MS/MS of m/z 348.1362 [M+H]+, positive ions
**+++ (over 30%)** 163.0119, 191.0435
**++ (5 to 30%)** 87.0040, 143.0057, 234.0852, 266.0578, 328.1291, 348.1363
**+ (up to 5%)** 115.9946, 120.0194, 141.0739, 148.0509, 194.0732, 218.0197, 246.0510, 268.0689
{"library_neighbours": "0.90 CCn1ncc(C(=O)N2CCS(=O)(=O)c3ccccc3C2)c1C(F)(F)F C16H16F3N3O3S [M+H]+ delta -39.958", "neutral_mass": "347.1279", "formula": "C15H20F3N3OS", "groups": "amide, thioether, pyrazole, trifluoromethyl", "smiles": "CCn1cc(C(=O)N2CCSC3CCCCC32)c(C(F)(F)F)n1", "name": "4-[1-ethyl-3-(trifluoromethyl)-1H-pyrazole-4-carbonyl]-octahydro-2H-1,4-benzothiazine", "instrument": "Bruker timsTOF Pro 2", "collision_energy": "stepped 20/40/60 eV", "ccs": "174.5"}
